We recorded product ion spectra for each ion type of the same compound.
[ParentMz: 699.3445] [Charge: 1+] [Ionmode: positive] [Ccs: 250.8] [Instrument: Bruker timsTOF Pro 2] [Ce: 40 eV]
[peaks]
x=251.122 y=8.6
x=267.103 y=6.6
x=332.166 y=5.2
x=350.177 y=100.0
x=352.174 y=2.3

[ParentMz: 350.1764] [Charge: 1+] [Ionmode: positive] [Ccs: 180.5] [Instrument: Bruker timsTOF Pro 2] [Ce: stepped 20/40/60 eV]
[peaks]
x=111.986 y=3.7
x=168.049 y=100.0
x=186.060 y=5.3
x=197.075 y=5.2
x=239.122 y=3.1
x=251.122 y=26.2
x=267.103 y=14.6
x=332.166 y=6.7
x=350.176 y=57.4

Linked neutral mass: 349.1686 from 699.3445 as [2M+H]+; 349.1691 from 350.1764 as [M+H]+
FORMULA	C15H23N7OS
FRAGMENTS	from the [M+H]+ precursor, 332.166 C15H22N7S+; 251.122 C13H19N2OS+; 197.075 C9H13N2OS+; 168.049 C8H10NOS+; 111.986 C4H2NOS+
SMILES	CC(C)(C)c1nc(C(=O)N2CCC(Nc3nc(N)n[nH]3)CC2)cs1
NAME	N5-[1-(2-tert-butyl-1,3-thiazole-4-carbonyl)piperidin-4-yl]-1H-1,2,4-triazole-3,5-diamine
